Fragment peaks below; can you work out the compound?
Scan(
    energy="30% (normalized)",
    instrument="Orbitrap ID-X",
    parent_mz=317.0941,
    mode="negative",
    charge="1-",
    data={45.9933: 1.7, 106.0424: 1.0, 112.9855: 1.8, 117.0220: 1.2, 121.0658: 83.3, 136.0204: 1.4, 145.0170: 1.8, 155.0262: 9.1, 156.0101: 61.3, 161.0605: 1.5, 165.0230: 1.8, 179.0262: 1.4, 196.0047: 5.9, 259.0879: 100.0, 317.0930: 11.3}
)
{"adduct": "[M-H]-", "neutral_mass": "318.1016", "precursor_ion": "C16H14FN2O4-", "formula": "C16H15FN2O4", "rdbe": "10", "smiles": "CCc1ccc(OCC(=O)Nc2ccc(F)c([N+](=O)[O-])c2)cc1"}
